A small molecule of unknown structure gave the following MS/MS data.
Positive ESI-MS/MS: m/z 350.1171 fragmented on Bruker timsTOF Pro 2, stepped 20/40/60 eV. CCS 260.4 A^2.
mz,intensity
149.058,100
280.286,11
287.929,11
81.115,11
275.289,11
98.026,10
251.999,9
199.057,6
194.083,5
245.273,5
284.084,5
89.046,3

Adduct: [M+H]+
Formula: C16H19N3O4S
Smiles: CCOc1ccc(C(=O)NCCS(=O)(=O)Nc2ccccn2)cc1
Name: 4-ethoxy-N-{2-[(pyridin-2-yl)sulfamoyl]ethyl}benzamide
